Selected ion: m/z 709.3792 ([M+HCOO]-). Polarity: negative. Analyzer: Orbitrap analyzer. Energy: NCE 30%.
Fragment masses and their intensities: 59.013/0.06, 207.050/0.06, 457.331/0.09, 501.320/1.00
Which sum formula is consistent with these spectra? C36H56O11
What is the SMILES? CC1(C)CCC2(C(=O)OC3OC(CO)C(O)C(O)C3O)CCC3(C)C(=CCC4C5(C)CC(O)C(O)C(C)(C=O)C5CCC43C)C2C1O
Which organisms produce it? Trichodrymonia macrophylla, Drymonia macrophylla, Aeschynanthus bracteatus
